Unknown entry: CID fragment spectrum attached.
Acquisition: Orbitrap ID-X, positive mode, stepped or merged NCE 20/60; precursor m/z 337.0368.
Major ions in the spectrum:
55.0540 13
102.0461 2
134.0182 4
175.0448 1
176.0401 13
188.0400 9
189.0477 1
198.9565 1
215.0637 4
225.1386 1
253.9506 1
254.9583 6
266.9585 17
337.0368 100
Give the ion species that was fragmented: [M+H]+
So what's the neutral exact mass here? 336.0296
Which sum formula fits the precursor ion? C15H18BrN2S+
Fragment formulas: 266.9585 C10H8BrN2S+; 254.9583 C9H8BrN2S+; 188.0400 C10H8N2S+; 176.0401 C9H8N2S+; 55.0540 C4H7+
The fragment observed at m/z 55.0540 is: C4H7+
Which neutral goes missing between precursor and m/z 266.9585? C5H10
Molecular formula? C15H17BrN2S
Calc. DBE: 8
Key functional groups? aniline nitrogen, benzene ring, thiazole, aryl bromide
Exam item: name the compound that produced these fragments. 1-[4-(4-bromophenyl)-1,3-thiazol-2-yl]azepane
Translate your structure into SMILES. Brc1ccc(-c2csc(N3CCCCCC3)n2)cc1
